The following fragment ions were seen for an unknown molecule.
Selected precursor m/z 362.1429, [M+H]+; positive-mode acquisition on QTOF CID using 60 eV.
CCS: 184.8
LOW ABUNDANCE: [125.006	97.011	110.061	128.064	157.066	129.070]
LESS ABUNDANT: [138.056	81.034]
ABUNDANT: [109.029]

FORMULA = C19H23NO4S
SMILES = CN(C(=O)c1occc1CS(=O)(=O)c1ccccc1)C1CCCCC1
